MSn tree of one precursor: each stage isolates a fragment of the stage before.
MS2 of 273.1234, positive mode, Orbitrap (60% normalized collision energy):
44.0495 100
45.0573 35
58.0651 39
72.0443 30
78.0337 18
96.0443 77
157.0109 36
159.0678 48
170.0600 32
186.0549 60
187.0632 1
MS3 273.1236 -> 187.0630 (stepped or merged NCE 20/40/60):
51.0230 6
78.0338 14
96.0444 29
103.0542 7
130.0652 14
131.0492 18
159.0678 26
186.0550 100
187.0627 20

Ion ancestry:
C15H17N2O3+ -(C4H8NO)-> C11H9NO2+
Adduct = [M+H]+
Formula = C15H16N2O3
Smiles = n1ccccc1Oc1ccc(OCC(=O)N(C)C)cc1
